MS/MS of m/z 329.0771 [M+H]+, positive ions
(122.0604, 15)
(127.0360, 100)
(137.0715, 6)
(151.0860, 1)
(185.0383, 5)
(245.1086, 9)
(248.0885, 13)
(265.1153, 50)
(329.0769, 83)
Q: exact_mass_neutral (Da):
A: 328.0693
Q: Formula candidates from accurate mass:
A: C14H14F2N2O3S (+1.5 ppm), C11H21ClN2O3S2 (+4.9 ppm), C10H21N2O4PS2 (+5.4 ppm); 92 CHNOPSFCl formulas within 10 ppm
Q: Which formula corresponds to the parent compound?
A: C14H14F2N2O3S
Q: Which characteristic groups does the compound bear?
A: methoxy, sulfonamide, benzene ring, pyridine, aryl fluoride
Q: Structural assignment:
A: COc1cccc(CNS(=O)(=O)Cc2c(F)cccc2F)n1
Q: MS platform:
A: Bruker timsTOF Pro 2
Q: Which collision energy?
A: 20 eV
Q: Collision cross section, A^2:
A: 166.0
